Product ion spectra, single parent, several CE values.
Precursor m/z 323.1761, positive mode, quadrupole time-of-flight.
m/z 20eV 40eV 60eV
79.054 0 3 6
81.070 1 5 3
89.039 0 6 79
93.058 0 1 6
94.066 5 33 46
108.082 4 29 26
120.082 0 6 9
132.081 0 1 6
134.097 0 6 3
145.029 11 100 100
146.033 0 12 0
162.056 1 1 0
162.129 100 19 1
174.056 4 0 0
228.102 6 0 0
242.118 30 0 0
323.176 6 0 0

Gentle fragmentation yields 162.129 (C11H16N+) as the main ion, while stronger fragmentation makes 145.029 (C9H5O2+) the main ion.
Ion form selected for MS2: [M+H]+. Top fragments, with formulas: 242.118 C15H16NO2+, 162.129 C11H16N+, 145.029 C9H5O2+, 108.082 C7H10N+, 94.066 C6H8N+, 89.039 C7H5+. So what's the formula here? C20H22N2O2. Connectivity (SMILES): Cn1cccc1C1CCCCCN1C(=O)c1cc2ccccc2o1.
